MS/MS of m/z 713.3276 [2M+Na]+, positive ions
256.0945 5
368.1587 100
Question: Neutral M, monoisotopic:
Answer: 345.1689
Question: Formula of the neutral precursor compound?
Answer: C18H23N3O4
Question: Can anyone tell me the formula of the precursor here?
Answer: C36H46N6NaO8+
Question: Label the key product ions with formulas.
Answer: 368.1587 C18H23N3NaO4+; 256.0945 C13H15NNaO3+
Question: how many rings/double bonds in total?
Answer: 9
Question: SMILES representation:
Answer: Cc1ccc(OCC(=O)N2CCOC(c3noc(C(C)C)n3)C2)cc1
Question: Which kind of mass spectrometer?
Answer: Bruker timsTOF Pro 2
Question: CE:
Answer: 20/40/60 eV combined
Question: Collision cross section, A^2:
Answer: 264.6
